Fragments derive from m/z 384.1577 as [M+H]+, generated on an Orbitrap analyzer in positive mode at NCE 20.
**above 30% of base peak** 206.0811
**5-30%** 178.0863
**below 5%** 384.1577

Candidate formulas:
C20H30ClNS2 (-1.0 ppm), C16H28F2NO3PS (+2.3 ppm), C17H25N3O5S (-2.8 ppm), C15H19F2N7O3 (-3.4 ppm), C16H23FN5O3P (-4.8 ppm); 50 CHNOPSFCl formulas within 5 ppm
Suggest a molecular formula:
C17H25N3O5S
Product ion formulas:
206.0811 C11H12NO3+, 178.0863 C10H12NO2+
Hydrogen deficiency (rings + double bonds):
7
Report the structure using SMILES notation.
O=C(NCCN1CCS(=O)(=O)CC1)C1CCCCN1C(=O)c1ccco1
